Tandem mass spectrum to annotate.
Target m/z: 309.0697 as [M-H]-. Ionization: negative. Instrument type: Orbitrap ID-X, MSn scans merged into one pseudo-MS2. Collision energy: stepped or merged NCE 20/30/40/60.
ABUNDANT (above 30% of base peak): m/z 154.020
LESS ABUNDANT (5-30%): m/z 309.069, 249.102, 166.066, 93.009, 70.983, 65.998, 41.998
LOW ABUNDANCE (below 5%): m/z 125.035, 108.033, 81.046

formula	C17H14N2O2S
groups	ketone, thioether, benzene ring, pyrimidine
smiles	Cc1cc(=O)nc(SCC(=O)c2cccc3ccccc23)[nH]1
